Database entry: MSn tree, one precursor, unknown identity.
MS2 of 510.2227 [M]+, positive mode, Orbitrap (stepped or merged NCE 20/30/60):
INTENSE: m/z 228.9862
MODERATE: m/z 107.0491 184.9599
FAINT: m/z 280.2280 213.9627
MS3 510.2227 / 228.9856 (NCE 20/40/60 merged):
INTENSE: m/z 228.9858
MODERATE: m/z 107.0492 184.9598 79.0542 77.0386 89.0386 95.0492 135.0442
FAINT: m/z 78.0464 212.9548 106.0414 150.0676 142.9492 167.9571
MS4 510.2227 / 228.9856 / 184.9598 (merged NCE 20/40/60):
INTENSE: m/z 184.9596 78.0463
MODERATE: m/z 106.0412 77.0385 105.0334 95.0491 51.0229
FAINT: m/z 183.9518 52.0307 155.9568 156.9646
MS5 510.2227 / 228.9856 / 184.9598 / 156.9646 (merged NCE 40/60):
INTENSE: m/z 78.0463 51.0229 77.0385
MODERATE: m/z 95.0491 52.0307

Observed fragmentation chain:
C26H41BrNO4+, minus C17H31NO2 gives C9H10BrO2+, minus C2H4O gives C7H6BrO+, minus CO gives C6H6Br+
formula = C26H41BrNO4+
class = Monoterpenoids
name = Pinaverium
smiles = COc1cc(Br)c(C[N+]2(CCOCCC3CCC4CC3C4(C)C)CCOCC2)cc1OC
